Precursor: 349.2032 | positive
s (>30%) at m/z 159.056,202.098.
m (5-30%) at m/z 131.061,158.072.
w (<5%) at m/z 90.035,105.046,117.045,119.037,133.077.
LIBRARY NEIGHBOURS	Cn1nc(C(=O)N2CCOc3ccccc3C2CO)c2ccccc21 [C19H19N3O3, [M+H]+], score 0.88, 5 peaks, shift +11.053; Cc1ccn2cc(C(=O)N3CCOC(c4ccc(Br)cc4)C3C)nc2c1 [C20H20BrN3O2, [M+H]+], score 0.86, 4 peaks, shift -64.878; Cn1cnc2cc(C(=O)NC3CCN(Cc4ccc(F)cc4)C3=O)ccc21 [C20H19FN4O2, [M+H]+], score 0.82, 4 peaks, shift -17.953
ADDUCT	[M+H]+
NEUTRAL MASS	348.1950
FORMULA	C21H24N4O
SMILES	CCc1ccc(C2CNCCN2C(=O)c2nc(C)n3ccccc23)cc1
NAME	2-(4-ethylphenyl)-1-{3-methylimidazo[1,5-a]pyridine-1-carbonyl}piperazine
INSTRUMENT	Bruker timsTOF Pro 2
COLLISION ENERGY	40 eV
CCS	182.6
